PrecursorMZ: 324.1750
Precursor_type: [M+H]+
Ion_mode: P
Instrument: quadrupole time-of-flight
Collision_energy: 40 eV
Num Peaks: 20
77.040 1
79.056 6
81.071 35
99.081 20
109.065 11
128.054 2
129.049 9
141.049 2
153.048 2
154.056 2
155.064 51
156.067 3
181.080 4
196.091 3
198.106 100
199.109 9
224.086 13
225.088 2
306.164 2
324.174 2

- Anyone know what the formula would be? C16H25N3O2S
- Inferred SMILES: Cc1nc(N2CCN(C(=O)C3(O)CCCCC3)CC2)sc1C
